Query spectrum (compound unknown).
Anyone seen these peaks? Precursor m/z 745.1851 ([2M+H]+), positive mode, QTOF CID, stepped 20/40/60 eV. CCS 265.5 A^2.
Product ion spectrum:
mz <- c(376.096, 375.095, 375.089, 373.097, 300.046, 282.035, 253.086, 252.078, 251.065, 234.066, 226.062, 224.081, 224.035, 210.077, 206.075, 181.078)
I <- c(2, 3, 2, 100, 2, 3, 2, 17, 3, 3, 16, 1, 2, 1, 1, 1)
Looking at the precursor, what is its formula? C34H33N8O8S2+
Determine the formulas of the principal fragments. 252.078 C14H10N3O2+, 234.066 C14H8N3O+
Peak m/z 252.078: C14H10N3O2+
Composition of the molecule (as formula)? C17H16N4O4S
Suggested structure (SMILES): O=S(=O)(NC1CC1)c1cccc(C(=O)Nc2ccc3[nH]c(=O)[nH]c3c2)c1
